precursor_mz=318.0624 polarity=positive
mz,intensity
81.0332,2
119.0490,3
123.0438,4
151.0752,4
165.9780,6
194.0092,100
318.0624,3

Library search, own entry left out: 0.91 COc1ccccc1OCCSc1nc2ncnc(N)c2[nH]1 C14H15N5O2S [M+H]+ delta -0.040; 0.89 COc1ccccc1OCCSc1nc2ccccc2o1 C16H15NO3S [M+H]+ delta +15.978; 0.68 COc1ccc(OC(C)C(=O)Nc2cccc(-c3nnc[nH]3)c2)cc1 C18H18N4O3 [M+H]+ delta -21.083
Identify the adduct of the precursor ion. [M+H]+
Composition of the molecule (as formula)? C16H15NO2S2
Precursor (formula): C16H16NO2S2+
Rings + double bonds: 10
Proposed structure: COc1ccc(OCCSc2nc3ccccc3s2)cc1
Which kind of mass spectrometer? Orbitrap ID-X
Which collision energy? NCE 30%
